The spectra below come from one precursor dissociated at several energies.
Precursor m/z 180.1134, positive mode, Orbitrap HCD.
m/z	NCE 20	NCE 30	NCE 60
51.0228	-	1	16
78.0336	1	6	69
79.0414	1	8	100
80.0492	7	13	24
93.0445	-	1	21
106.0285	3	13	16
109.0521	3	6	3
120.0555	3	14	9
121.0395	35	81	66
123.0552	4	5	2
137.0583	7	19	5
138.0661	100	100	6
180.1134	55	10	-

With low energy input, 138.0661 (C6H8N3O+) is the prominent product ion; with high energy input, 79.0414 (C5H5N+) is.
How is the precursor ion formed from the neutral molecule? [M+H]+. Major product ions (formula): 138.0661 C6H8N3O+; 137.0583 C6H7N3O+; 121.0395 C6H5N2O+; 120.0555 C6H6N3+; 106.0285 C6H4NO+; 93.0445 C5H5N2+; 80.0492 C5H6N+; 79.0414 C5H5N+. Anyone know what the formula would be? C9H13N3O. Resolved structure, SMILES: CC(C)NNC(=O)c1ccncc1. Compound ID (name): iproniazid.
